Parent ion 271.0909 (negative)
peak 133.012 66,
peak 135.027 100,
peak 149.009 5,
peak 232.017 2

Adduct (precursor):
[M-H]-
Q: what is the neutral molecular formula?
C15H16N2OS
Peak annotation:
149.009 C8H5OS-; 135.027 C8H7S-; 133.012 C8H5S-
What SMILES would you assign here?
O=C(NCCn1cccc1)C1CSc2ccccc21
Which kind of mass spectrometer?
Bruker timsTOF Pro 2
Energy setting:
60 eV
CCS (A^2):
166.2
